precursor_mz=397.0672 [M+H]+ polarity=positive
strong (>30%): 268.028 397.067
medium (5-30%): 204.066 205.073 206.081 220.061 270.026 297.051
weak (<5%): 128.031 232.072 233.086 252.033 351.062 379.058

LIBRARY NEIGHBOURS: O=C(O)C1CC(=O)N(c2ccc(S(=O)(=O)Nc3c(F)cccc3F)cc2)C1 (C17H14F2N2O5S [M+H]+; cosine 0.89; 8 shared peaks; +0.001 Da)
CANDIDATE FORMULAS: C17H14F2N2O5S (+2.0 ppm), C21H17O4PS (+3.6 ppm), C20H10F6O2 (+3.6 ppm), C18H13ClN6OS (+9.9 ppm), C15H14F2N6OS2 (-9.9 ppm); 232 CHNOPSFCl formulas within 10 ppm
FORMULA: C17H14F2N2O5S
PRECURSOR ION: C17H15F2N2O5S+
RDBE: 11
GROUPS: carboxylic acid; lactam; aniline nitrogen; sulfonamide; benzene ring; aryl fluoride
SMILES: O=C(O)C1CC(=O)N(c2ccc(S(=O)(=O)Nc3ccc(F)cc3F)cc2)C1
INSTRUMENT: Bruker timsTOF Pro 2
COLLISION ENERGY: 20 eV
CCS: 190.8
